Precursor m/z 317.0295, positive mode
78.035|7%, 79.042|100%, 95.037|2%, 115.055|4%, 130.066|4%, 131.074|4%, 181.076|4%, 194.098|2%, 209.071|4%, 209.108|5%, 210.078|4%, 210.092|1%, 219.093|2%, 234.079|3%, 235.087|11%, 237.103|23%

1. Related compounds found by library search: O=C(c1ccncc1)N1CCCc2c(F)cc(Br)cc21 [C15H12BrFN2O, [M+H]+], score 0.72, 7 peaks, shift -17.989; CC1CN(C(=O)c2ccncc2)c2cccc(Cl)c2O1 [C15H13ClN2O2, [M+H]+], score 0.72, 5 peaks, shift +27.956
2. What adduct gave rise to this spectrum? [M+H]+
3. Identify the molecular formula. C15H13BrN2O
4. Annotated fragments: 237.103 C15H13N2O+; 209.108 C14H13N2+; 181.076 C12H9N2+; 79.042 C5H5N+; 78.035 C5H4N+
5. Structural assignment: O=C(Nc1cc2c(cc1Br)CCC2)c1cccnc1
6. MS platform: Bruker timsTOF Pro 2
7. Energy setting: 60 eV
8. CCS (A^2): 171.7
